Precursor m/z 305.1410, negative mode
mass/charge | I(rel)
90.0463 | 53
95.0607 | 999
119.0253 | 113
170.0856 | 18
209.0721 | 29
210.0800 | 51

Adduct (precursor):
[M-H]-
Suggest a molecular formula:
C18H18N4O
Neutral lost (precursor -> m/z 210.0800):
C5H7N2
Give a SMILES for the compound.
Cc1cc(C)n(Cc2ccc(C(=O)Nc3cccnc3)cc2)n1
MS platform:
Bruker timsTOF Pro 2
Collision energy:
60 eV
CCS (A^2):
205.7
